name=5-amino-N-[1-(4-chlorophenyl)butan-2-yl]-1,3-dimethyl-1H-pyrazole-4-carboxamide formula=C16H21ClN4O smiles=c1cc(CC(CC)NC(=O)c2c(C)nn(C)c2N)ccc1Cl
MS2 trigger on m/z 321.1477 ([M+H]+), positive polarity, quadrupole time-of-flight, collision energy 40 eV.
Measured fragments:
138.0671 (999), 125.0162 (361), 137.0832 (356), 112.0879 (178), 111.0798 (53), 122.0593 (36)
